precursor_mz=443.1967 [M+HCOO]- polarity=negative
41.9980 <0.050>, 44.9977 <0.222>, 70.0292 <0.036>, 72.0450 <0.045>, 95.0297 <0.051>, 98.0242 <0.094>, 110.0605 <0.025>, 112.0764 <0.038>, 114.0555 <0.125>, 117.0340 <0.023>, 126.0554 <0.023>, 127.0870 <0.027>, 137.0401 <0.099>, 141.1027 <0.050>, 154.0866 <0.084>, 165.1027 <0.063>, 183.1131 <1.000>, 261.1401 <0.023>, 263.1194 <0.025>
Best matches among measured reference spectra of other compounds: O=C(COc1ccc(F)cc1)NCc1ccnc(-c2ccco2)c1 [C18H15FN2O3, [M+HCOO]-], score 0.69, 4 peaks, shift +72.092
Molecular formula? C23H27FN2O3
Major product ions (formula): 183.1131 C9H15N2O2-; 165.1027 C9H13N2O-; 154.0866 C8H12NO2-; 141.1027 C7H13N2O-; 114.0555 C5H8NO2-; 98.0242 C4H4NO2-; 95.0297 C6H4F-; 41.9980 CNO-
Hallmark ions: 41.9980 = cyanate
Which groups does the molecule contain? amide, alcohol, benzene ring, piperidine, aryl fluoride
Please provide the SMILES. CC(O)(CNC(=O)C1CCCN(C(=O)Cc2ccccc2)C1)c1ccc(F)cc1
Instrument: Orbitrap ID-X
Energy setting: NCE 60
